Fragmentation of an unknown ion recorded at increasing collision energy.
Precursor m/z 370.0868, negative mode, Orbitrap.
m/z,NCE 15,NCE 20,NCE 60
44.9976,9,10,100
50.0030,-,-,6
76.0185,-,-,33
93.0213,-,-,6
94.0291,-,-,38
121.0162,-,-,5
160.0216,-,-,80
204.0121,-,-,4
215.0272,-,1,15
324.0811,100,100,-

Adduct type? [M+HCOO]-
Annotate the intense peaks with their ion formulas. 324.0811 C17H14N3O2S-, 215.0272 C11H7N2OS-, 160.0216 C9H6NS-, 94.0291 C5H4NO-, 76.0185 C5H2N-
What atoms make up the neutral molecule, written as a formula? C17H15N3O2S
What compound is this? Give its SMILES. COc1ccc(C(=O)NCc2ccnc(-c3cccs3)c2)cn1
Molecule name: 6-methoxy-N-((2-(thiophen-2-yl)pyridin-4-yl)methyl)nicotinamide
